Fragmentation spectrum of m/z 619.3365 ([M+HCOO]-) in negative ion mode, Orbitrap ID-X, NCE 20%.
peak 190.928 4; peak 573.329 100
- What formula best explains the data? C33H45F3N2O3
- Assign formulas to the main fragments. 573.329 C33H44F3N2O3-
- Total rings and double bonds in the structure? 11
- Inferred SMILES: CC1(C)CCC2(C(=O)NCC(F)(F)F)CCC3(C)C(C(=O)CC4C5(C)C=C(C#N)C(=O)C(C)(C)C5CCC43C)C2C1
- Title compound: CDDO-dhTFEA
